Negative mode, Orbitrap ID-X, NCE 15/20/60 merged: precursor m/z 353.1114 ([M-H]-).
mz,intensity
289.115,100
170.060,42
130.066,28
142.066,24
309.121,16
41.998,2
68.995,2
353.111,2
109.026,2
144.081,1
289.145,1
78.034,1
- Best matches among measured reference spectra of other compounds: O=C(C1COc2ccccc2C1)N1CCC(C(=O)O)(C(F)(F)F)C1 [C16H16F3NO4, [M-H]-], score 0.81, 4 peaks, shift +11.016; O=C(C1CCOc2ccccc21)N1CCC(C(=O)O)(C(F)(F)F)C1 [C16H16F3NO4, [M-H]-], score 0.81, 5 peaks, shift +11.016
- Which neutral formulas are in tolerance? C11H19FN4O8 (0.0 ppm), C17H17F3N2O3 (-1.3 ppm), C11H22ClF3N2O5 (+4.9 ppm); 47 CHNOPSFCl formulas within 5 ppm
- Chemical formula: C17H17F3N2O3
- Major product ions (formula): 309.121 C16H16F3N2O-, 289.115 C16H15F2N2O-, 170.060 C11H8NO-, 142.066 C10H8N-, 130.066 C9H8N-
- Predicted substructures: carboxylic acid, amide, benzene ring, indole, pyrrolidine, trifluoromethyl
- Structural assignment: Cc1cc2ccccc2n1CC(=O)N1CCC(C(=O)O)(C(F)(F)F)C1
